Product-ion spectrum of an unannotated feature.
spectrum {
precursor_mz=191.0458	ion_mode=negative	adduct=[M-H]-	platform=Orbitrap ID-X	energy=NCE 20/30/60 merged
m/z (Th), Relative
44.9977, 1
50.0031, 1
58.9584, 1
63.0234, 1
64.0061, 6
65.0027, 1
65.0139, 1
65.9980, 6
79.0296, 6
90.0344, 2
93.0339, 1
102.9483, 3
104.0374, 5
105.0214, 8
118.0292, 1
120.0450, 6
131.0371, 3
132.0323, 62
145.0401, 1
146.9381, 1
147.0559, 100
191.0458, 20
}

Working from [M-H]-: M = 191.0458 + 1.0073 = 192.0531 Da.
Searched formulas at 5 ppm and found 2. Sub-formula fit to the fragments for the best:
C7H10F2N2S -1.0 ppm, 10%
C9H8N2O3 -2.2 ppm, 98%
Alternative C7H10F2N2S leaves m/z 147.0559 unexplained; C9H8N2O3 annotates it as C8H7N2O-.
Top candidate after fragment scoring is C9H8N2O3 at -2.2 ppm with RDBE 7.
Fragment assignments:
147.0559 C8H7N2O-, loss of carbon dioxide (CO2)
132.0323 C7H4N2O-, loss of C2H3O2
104.0374 C6H4N2-, loss of C3H3O3
Structure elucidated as O=C(O)c1cc(O)c2cnn(C)c2c1; its formula is C9H8N2O3.
